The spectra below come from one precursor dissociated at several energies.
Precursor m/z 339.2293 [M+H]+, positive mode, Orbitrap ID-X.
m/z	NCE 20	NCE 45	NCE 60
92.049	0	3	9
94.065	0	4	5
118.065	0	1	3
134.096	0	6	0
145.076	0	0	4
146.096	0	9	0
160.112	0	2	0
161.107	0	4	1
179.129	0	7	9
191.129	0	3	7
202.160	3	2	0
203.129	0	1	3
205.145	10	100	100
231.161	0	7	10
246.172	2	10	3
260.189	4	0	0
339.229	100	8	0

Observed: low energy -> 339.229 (C19H27N6+) base peak; high energy -> 205.145 (C11H17N4+) base peak.
{"fragments": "205.145 C11H17N4+", "formula": "C19H26N6", "smiles": "n1c(C)cc(N2CCCC2)nc1N1CCN(Cc2cccnc2)CC1"}
